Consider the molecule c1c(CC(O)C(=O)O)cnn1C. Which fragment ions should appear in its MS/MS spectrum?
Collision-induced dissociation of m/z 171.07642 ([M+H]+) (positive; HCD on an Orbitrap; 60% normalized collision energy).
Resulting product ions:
strong (>30%): 42.03369 54.03360 55.04142 68.04916 83.06004 [C4H7N2+] 95.06004 [C5H7N2+] 96.06786 [C5H8N2+]
medium (5-30%): 56.04924
